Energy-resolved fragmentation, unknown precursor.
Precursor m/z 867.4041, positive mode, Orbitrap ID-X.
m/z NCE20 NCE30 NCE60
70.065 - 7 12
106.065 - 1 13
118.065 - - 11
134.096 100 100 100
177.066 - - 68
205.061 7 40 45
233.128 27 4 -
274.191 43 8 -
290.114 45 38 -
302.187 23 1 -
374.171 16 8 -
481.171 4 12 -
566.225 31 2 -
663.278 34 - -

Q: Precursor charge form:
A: [M+H]+
Q: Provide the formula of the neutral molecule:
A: C45H54N8O10
Q: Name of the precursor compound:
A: Pristinamycin IA
Q: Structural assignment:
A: CCC1NC(=O)C(NC(=O)c2ncccc2O)C(C)OC(=O)C(c2ccccc2)NC(=O)C2CC(=O)CCN2C(=O)C(Cc2ccc(N(C)C)cc2)N(C)C(=O)C2CCCN2C1=O
Q: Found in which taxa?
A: Streptomyces pristinaespiralis, Streptomyces virginiae
